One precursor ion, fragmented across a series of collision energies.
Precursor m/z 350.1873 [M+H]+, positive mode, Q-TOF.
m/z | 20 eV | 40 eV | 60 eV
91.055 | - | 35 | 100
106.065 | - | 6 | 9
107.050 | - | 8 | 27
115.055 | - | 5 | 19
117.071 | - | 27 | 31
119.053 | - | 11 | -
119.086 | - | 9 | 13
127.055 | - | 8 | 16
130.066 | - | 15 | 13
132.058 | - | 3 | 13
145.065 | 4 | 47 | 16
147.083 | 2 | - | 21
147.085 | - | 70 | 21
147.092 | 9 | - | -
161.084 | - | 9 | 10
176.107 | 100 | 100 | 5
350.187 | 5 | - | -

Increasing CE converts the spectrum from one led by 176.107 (C11H14NO+) to one led by 91.055 (C7H7+).
1. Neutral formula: C21H23N3O2
2. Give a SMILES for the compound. c1ccc(CCc2noc(CNC3CCc4ccccc4OC3)n2)cc1
